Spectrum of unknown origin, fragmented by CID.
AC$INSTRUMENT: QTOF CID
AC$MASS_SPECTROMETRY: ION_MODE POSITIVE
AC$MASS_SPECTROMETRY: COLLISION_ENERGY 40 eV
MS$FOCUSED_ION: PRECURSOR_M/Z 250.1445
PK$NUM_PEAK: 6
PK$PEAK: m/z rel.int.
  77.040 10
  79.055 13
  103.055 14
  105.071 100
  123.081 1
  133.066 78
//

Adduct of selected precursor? [M+H]+. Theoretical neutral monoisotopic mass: 249.1365. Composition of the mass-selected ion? C14H20NO3+. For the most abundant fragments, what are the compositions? 133.066 C9H9O+; 105.071 C8H9+; 103.055 C8H7+; 77.040 C6H5+. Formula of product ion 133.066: C9H9O+. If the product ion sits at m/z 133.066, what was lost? C5H11NO2. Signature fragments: 77.040 = phenyl. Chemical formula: C14H19NO3. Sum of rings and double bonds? 6. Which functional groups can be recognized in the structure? amide; alcohol; benzene ring. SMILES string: Cc1cc(C)cc(C(=O)NCC2COCC2O)c1.
